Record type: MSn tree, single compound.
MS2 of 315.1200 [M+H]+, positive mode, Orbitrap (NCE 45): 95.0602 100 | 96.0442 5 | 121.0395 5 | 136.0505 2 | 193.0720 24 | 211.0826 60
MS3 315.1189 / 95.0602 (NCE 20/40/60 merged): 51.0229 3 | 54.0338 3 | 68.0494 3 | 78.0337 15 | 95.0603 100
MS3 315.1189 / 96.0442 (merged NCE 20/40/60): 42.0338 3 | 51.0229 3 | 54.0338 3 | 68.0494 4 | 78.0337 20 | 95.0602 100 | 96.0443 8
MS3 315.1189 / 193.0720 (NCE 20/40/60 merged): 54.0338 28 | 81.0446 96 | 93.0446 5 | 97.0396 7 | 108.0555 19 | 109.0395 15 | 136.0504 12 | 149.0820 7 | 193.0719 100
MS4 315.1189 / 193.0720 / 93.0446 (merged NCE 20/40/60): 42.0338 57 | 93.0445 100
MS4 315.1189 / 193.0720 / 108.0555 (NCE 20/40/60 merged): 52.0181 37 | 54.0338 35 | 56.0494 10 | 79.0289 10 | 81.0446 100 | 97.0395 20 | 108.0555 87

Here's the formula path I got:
C14H15N6O3+, minus C9H8N4O3 gives C5H7N2+
C14H15N6O3+, minus C6H6N2O gives C8H9N4O2+, minus C3H4N2O2 gives C5H5N2+
{"formula": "C14H14N6O3", "smiles": "Cn1c(=O)c2c(ncn2CC(=O)Nc2ccncc2)n(C)c1=O", "name": "2-(1,3-dimethyl-2,6-dioxo-1,2,3,6-tetrahydro-7H-purin-7-yl)-N-(4-pyridinyl)acetamide"}
